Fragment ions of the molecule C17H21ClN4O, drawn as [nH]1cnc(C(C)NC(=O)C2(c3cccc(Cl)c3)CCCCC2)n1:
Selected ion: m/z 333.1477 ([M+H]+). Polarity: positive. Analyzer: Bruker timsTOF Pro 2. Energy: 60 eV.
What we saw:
(81.070; 2)
(89.039; 5)
(96.056; 5)
(99.000; 3)
(115.055; 5)
(116.063; 6)
(125.016; 100)
Ion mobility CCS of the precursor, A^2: 181.3
